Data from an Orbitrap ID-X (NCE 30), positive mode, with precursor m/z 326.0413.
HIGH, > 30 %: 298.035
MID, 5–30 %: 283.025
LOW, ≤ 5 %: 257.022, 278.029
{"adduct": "[M+H]+", "candidate_formulas": "C13H7ClF3N5 (-0.6 ppm), C10H10F3N3O4S (-1.2 ppm), C11H14F2NO4PS (-2.8 ppm), C7H11F4N3O5S (-4.7 ppm); 45 CHNOPSFCl formulas within 5 ppm", "formula": "C13H7ClF3N5", "groups": "benzene ring; pyridine; trifluoromethyl; aryl chloride", "smiles": "FC(F)(F)c1cc(-c2cncc(-c3nn[nH]n3)c2)ccc1Cl"}
